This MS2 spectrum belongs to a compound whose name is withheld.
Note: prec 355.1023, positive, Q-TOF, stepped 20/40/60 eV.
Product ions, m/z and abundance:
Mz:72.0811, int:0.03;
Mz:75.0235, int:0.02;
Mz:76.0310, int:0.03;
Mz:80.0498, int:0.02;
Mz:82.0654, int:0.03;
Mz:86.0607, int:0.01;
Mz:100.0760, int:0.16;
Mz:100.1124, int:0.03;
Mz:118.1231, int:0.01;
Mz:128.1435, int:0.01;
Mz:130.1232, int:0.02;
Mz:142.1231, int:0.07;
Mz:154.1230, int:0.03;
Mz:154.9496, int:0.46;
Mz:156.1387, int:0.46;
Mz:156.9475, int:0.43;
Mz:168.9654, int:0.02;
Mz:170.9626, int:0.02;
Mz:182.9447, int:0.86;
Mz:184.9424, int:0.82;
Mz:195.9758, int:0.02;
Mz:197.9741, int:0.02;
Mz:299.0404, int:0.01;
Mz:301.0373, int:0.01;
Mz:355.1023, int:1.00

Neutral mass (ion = [M+H]+): 355.1023 - 1.0073 = 354.0950 Da.
Elemental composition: C16H23BrN2O2, +2.1 ppm, RDBE 6.
Here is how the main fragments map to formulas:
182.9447 C7H4BrO+, loss of C9H20N2O
156.1387 C9H18NO+, loss of C7H6BrNO
154.9496 C6H4Br+, loss of C10H20N2O2
142.1231 C8H16NO+, loss of C8H8BrNO
100.1124 C6H14N+, loss of C10H10BrNO2
100.0760 C5H10NO+, loss of C11H14BrNO; methylene-morpholinium
82.0654 C5H8N+, loss of C11H16BrNO2
Product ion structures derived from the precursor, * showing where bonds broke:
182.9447 *C(=O)c1ccc(Br)cc1
156.1387 *CC1CN(CC(C)C)CCO1
154.9496 *c1ccc(Br)cc1
142.1231 *C1CN(CC(C)C)CCO1
These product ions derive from CC(C)CN1CCOC(CNC(=O)c2ccc(Br)cc2)C1, molecular formula C16H23BrN2O2.
